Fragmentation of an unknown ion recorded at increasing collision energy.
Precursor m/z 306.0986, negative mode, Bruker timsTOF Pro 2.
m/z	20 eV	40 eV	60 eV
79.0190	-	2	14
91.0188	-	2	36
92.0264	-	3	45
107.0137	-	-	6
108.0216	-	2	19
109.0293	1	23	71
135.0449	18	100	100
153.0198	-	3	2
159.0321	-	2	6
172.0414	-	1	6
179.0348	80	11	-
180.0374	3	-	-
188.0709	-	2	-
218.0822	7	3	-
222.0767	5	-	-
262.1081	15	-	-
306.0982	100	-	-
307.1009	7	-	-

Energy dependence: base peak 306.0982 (C15H16NO6-) at low CE -> 135.0449 (C8H7O2-) at high CE.
By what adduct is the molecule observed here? [M-H]-
Q: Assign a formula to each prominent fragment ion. 262.1081 C14H16NO4-, 179.0348 C9H7O4-, 135.0449 C8H7O2-, 109.0293 C6H5O2-, 108.0216 C6H4O2-, 92.0264 C6H4O-, 91.0188 C6H3O-, 79.0190 C5H3O-
Suggest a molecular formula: C15H17NO6
What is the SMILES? O=C(O)CC1CN(C(=O)c2cccc3c2OCCO3)CCO1
